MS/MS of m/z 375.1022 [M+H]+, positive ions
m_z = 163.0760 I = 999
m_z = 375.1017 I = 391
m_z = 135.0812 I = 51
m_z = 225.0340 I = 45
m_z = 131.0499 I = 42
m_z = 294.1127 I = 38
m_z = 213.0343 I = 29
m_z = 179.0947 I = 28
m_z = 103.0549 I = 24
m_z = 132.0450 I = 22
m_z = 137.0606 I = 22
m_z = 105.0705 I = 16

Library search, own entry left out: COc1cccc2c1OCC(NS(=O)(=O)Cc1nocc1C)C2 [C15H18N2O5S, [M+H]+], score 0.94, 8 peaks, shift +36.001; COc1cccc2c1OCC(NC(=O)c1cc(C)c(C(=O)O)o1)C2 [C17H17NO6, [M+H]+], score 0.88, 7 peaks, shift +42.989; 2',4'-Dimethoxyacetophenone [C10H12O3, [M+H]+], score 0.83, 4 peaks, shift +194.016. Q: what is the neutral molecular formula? C18H18N2O5S. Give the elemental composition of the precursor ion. C18H19N2O5S+. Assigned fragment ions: 163.0760 C10H11O2+, 135.0812 C9H11O+, 131.0499 C9H7O+. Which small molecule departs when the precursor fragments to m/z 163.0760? C8H8N2O3S. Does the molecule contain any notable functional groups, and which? methoxy, sulfonamide, benzene ring. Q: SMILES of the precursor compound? COc1cccc2c1OCC(NS(=O)(=O)Cc1noc3ccccc13)C2. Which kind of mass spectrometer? Bruker timsTOF Pro 2. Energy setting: 20 eV. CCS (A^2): 176.7.
